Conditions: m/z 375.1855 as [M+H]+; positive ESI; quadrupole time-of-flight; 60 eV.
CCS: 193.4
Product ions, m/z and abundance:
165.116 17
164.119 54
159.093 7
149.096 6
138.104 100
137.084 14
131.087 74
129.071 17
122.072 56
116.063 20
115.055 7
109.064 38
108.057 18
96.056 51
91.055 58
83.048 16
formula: C19H26N4O2S
smiles: CC(NS(=O)(=O)c1ccc2c(c1)CCCC2)c1nnc2n1CCCCC2
